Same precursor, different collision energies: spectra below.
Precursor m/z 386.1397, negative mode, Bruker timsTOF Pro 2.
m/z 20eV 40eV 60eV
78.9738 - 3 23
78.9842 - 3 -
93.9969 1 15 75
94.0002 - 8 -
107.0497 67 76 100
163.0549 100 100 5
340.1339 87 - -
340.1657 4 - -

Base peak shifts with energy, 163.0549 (C5H11N2O2S-) first, then 107.0497 (C7H7O-) at the top of the ramp.
{"adduct": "[M+HCOO]-", "fragments": "340.1339 C15H22N3O4S-, 163.0549 C5H11N2O2S-, 107.0497 C7H7O-, 93.9969 CH4NO2S-, 78.9738 HNO2S-", "formula": "C15H23N3O4S", "smiles": "N1(C(=O)NCCOc2ccc(C)cc2)CCN(S(C)(=O)=O)CC1"}
